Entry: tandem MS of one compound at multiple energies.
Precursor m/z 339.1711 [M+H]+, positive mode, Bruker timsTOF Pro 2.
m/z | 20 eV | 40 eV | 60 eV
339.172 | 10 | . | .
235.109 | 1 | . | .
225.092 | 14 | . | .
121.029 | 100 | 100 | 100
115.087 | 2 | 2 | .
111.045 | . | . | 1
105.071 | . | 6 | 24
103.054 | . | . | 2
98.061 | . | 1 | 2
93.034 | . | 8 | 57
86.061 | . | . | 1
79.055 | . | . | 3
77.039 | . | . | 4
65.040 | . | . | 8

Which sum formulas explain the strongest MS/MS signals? 225.092 C15H13O2+; 121.029 C7H5O2+; 105.071 C8H9+; 93.034 C6H5O+. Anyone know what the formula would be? C20H22N2O3. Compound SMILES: CC(Oc1ccc(C(=O)N2CCC(C(N)=O)C2)cc1)c1ccccc1.
